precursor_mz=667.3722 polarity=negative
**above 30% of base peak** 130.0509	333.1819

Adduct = [2M-H]-
Formula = C18H26N2O4
Precursor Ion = C36H51N4O8-
Fragments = 333.1819 C18H25N2O4-, 130.0509 C5H8NO3-
Groups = carboxylic acid, urea, benzene ring, morpholine
Smiles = CCC(C)(C)c1ccc(CNC(=O)N2CCOC(C(=O)O)C2)cc1
Name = 4-({[4-(2-methylbutan-2-yl)phenyl]methyl}carbamoyl)morpholine-2-carboxylic acid
Instrument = Bruker timsTOF Pro 2
Collision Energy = 40 eV
Ccs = 249.8
